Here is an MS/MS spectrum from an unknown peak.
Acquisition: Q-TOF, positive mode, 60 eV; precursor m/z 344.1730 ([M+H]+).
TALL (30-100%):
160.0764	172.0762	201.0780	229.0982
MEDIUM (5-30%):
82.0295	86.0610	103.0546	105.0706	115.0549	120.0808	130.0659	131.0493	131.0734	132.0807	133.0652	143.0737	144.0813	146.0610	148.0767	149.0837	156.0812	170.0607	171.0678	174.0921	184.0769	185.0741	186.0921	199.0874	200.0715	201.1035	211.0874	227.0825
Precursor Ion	C17H22N5O3+
Fragments	201.0780 C10H9N4O+, 174.0921 C11H12NO+, 172.0762 C11H10NO+, 160.0764 C10H10NO+, 86.0610 C4H8NO+
Formula	C17H21N5O3
Rdbe	10
Groups	amide; methoxy; benzene ring
Smiles	c1cc2c(c(NC(=O)c3cn(CC(=O)N(C)C)nn3)c1OC)CCC2
